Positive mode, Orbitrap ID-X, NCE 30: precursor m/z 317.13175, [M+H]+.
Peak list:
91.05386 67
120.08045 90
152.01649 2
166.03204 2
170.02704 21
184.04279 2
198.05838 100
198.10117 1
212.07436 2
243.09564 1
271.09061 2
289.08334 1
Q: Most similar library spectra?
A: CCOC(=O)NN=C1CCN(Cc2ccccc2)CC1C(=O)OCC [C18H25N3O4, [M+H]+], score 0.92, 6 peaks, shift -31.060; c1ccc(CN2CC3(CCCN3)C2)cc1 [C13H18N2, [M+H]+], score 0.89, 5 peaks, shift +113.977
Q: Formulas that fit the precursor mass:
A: C17H20N2O2S (-0.2 ppm), C10H20N8S2 (-2.4 ppm), C12H23F3N2S2 (-3.2 ppm), C11H23Cl2FN4O (+3.7 ppm), C12H20F4N2OS (+3.9 ppm); 25 CHNOPSFCl formulas within 5 ppm
Q: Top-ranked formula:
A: C17H20N2O2S
Q: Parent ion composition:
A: C17H21N2O2S+
Q: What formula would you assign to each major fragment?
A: 198.05838 C9H12NO2S+, 170.02704 C7H8NO2S+, 120.08045 C8H10N+, 91.05386 C7H7+
Q: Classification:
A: Thienopyridines
Q: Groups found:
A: ester, tertiary amine, benzene ring, thiophene
Q: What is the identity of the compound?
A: Tinoridine
Q: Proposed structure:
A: CCOC(=O)c1c(N)sc2c1CCN(Cc1ccccc1)C2
